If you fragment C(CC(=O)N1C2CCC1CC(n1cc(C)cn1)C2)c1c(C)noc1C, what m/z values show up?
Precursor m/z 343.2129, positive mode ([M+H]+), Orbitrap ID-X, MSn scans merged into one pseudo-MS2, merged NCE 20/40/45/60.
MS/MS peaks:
Big peaks (above 30% of base peak): 110.0963,343.2129,67.0541
Mid-size peaks (5-30%): 68.0493,41.0386,65.0385,93.0697,69.0572,261.1600
Small peaks (below 5%): 110.0599,148.0867,55.0541,54.0338,56.0494,91.0541,82.0650,51.0229,43.0417,192.1495,77.0385
